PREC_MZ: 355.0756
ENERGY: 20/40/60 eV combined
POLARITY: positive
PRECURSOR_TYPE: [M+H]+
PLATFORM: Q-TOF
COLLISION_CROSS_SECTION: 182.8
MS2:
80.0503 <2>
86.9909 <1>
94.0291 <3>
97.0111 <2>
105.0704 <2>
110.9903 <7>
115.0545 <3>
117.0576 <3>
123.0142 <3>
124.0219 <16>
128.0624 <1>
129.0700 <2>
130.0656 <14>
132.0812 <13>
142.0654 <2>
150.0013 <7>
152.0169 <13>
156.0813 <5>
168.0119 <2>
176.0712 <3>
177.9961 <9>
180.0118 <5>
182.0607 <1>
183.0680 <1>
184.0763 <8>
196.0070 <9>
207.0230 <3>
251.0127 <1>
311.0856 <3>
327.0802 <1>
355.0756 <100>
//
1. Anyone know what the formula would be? C18H14N2O4S
2. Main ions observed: 196.0070 C8H6NO3S+; 152.0169 C7H6NOS+; 132.0812 C9H10N+; 130.0656 C9H8N+; 124.0219 C6H6NS+
3. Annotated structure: O=C(O)C1Cc2ccccc2CN1C(=O)c1cnc(-c2ccco2)s1
